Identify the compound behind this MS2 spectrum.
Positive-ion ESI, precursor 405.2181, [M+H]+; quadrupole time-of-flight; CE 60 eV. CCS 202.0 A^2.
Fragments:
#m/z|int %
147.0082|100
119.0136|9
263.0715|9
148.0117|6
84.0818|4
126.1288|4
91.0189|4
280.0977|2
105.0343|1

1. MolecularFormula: C25H28N2O3
2. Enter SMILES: Cc1c(-c2ccccc2)oc2c(C(=O)NC3CCN(C(C)C)CC3)cccc2c1=O
